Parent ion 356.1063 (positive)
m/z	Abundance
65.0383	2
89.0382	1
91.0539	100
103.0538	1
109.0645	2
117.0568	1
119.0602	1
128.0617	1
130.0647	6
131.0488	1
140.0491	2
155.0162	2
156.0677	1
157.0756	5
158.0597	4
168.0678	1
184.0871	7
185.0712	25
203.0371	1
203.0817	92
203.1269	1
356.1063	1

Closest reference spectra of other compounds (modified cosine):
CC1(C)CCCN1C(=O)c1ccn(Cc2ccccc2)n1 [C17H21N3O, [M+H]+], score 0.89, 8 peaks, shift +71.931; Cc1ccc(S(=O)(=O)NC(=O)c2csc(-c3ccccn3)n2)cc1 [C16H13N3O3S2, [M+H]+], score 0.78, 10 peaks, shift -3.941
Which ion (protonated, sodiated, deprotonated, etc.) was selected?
[M+H]+
Formulas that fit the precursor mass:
C18H17N3O3S (-0.1 ppm), C9H19FN7O3PS (-0.4 ppm), C21H13F4N (+1.7 ppm), C11H20ClFN5O3P (+3.9 ppm), C10H21F3NO7P (-4.9 ppm); 48 CHNOPSFCl formulas within 5 ppm
Formula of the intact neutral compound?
C18H17N3O3S
Q: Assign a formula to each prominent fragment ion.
185.0712 C11H9N2O+; 184.0871 C11H10N3+; 157.0756 C10H9N2+; 91.0539 C7H7+
Which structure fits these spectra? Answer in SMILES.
Cc1ccc(S(=O)(=O)NC(=O)c2ccn(Cc3ccccc3)n2)cc1
MS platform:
Orbitrap ID-X
Energy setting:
stepped or merged NCE 15/20/60
